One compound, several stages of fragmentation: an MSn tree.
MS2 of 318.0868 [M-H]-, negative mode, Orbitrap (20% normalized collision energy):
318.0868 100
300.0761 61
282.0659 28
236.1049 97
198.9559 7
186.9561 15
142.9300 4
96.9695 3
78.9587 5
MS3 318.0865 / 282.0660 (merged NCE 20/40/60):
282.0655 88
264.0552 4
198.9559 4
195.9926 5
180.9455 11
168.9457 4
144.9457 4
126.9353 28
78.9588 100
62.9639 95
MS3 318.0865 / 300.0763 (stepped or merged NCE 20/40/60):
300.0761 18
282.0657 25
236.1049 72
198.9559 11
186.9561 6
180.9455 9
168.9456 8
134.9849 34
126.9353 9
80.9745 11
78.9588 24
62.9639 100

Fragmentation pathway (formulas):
C9H22NO7P2-, minus H4O2 gives C9H18NO5P2-
C9H22NO7P2-, minus H2O gives C9H20NO6P2-
Question: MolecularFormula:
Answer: C9H23NO7P2
Question: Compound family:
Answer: Organic acids and derivatives > Organic phosphonic acids and derivatives > Bisphosphonates
Question: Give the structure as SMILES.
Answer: CCCCCN(C)CCC(O)(P(=O)(O)O)P(=O)(O)O
Question: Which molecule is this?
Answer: Ibandronic Acid
